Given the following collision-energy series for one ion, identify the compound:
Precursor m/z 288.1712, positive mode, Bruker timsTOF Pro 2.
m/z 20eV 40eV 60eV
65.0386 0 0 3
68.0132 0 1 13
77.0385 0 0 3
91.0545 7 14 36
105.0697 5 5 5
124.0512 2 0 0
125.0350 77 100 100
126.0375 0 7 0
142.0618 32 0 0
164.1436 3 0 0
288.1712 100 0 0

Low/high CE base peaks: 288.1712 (C16H22N3O2+) / 125.0350 (C5H5N2O2+).
- In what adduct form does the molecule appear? [M+H]+
- Label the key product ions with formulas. 142.0618 C5H8N3O2+, 125.0350 C5H5N2O2+, 91.0545 C7H7+, 68.0132 C3H2NO+
- What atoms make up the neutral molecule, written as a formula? C16H21N3O2
- SMILES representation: c1(C(=O)NCC(C)(C)Cc2ccccc2)cc(O)n(C)n1
